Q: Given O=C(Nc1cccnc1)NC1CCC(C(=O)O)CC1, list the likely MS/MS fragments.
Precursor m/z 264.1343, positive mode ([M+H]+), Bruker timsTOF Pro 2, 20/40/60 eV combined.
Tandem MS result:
68.049 5 C4H6N+
78.034 7 C5H4N+
93.045 2 C5H5N2+
95.060 38 C5H7N2+
121.040 100 C6H5N2O+
127.076 3 C7H11O2+
144.102 4 C7H14NO2+
264.135 30 C13H18N3O3+
CCS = 171.1
